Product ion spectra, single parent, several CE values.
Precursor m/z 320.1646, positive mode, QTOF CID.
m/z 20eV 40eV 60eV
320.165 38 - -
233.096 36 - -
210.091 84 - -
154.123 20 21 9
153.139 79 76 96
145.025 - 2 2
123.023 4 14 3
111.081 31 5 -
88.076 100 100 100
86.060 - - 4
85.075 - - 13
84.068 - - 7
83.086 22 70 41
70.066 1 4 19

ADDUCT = [M+H]+
FORMULA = C13H25N3O4S
SMILES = O=C(CC1CCCC1)NCCNS(=O)(=O)N1CCOCC1
NAME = 2-cyclopentyl-N-{2-[(morpholine-4-sulfonyl)amino]ethyl}acetamide
